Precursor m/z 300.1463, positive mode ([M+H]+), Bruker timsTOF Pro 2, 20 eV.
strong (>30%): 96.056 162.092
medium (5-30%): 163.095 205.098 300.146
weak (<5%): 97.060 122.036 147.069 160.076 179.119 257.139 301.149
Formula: C15H17N5O2
Smiles: N(C(=O)NC(c1ccc(OC)nc1)C1CC1)c1ccnnc1
